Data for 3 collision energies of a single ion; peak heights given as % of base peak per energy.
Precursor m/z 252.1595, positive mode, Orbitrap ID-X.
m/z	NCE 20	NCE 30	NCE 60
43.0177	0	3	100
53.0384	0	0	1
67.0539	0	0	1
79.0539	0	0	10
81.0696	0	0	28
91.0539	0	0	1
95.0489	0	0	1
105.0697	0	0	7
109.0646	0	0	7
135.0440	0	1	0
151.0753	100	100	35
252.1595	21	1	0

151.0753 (C9H11O2+) dominates at low energy and 43.0177 (C2H3O+) at high energy.
ADDUCT: [M+H]+
FRAGMENTS: 151.0753 C9H11O2+, 81.0696 C6H9+, 79.0539 C6H7+, 43.0177 C2H3O+
FORMULA: C14H21NO3
SMILES: Cc1oc(C(C)C)cc1C(=O)NCC1CCCO1
